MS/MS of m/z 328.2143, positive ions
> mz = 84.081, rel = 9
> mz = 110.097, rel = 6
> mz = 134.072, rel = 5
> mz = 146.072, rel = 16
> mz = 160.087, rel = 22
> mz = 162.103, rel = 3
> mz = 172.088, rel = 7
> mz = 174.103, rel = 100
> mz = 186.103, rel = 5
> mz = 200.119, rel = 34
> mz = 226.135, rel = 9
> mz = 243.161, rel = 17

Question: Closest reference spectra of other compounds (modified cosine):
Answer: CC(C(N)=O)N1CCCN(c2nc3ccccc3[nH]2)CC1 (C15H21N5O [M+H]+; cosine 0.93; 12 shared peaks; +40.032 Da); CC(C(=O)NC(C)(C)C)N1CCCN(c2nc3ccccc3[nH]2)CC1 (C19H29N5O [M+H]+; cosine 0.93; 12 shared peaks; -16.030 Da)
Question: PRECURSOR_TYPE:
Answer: [M+H]+
Question: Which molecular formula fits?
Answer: C18H25N5O
Question: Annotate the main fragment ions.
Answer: 200.119 C12H14N3+; 174.103 C10H12N3+; 160.087 C9H10N3+
Question: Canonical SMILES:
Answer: CC(C(=O)NC1CC1)N1CCCN(c2nc3ccccc3[nH]2)CC1
Question: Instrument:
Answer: Bruker timsTOF Pro 2
Question: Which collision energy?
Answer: 40 eV
Question: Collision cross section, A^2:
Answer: 177.9
